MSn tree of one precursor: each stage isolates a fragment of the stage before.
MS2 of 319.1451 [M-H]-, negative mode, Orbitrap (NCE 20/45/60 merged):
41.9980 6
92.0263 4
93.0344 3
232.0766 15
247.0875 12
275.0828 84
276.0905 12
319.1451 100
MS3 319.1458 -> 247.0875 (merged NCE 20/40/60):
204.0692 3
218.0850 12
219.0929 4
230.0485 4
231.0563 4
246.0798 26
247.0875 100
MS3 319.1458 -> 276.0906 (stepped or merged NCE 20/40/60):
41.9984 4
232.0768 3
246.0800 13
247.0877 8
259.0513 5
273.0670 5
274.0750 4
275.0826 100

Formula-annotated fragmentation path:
C20H19N2O2- -(C4H8O)-> C16H11N2O-
C20H19N2O2- -(C3H7)-> C17H12N2O2-
formula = C20H20N2O2
smiles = Cc1ccc2c(NC(=O)c3ccc(OC(C)C)cc3)cccc2n1
